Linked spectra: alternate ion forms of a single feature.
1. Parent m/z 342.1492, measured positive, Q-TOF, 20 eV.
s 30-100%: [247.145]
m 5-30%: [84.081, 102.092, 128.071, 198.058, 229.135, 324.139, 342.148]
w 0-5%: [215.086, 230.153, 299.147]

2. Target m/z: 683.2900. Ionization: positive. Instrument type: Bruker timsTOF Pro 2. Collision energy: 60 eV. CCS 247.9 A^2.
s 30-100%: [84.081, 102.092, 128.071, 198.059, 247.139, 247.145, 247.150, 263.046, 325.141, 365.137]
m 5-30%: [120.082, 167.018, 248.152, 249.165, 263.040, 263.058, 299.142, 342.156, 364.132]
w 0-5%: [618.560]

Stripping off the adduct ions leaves 341.1419 from 342.1492 as [M+H]+, 341.1414 from 683.2900 as [2M+H]+.
- What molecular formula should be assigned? C15H23N3O4S
- Fragmentation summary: from the [2M+H]+ precursor, 247.145 C14H19N2O2+; 198.059 C9H12NO2S+; 128.071 C6H10NO2+; 102.092 C5H12NO+; 84.081 C5H10N+
- What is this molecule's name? 4-hydroxy-N-({4-[(methylsulfamoyl)methyl]phenyl}methyl)piperidine-1-carboxamide
- Proposed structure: CNS(=O)(=O)Cc1ccc(CNC(=O)N2CCC(O)CC2)cc1
